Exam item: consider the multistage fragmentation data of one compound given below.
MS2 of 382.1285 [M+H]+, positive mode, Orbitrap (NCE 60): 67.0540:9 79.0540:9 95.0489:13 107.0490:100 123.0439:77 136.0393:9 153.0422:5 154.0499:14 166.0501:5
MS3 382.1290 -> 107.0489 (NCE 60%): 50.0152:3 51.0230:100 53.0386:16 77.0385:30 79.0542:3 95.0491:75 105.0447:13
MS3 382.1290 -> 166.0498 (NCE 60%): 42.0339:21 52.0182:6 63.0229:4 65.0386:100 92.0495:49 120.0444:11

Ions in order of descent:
C21H20NO6+ -(C14H13NO5)-> C7H7O+
C21H20NO6+ -(C13H12O3)-> C8H8NO3+
Formula: C21H19NO6
Name: Lavendustin A
Smiles: O=C(O)c1cc(N(Cc2ccccc2O)Cc2cc(O)ccc2O)ccc1O
